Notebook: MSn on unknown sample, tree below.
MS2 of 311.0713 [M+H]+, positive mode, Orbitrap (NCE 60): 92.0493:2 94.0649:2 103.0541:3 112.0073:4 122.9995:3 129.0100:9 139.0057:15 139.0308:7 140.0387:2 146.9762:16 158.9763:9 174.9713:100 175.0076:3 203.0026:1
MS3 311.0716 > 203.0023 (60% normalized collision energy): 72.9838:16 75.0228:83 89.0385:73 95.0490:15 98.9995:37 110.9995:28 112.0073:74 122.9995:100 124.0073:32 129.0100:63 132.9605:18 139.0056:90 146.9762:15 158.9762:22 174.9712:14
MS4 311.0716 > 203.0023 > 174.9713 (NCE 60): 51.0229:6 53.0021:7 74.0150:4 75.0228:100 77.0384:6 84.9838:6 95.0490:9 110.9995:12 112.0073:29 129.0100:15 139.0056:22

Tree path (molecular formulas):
C15H17Cl2N2O+ -(C6H8N2)-> C9H9Cl2O+ -(C2H4)-> C7H5Cl2O+
Formula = C15H16Cl2N2O
Name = N-(3,5-dichloro-2-ethoxybenzyl)-N-(3-pyridinylmethyl)amine
Smiles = CCOc1c(Cl)cc(Cl)cc1CNCc1cccnc1
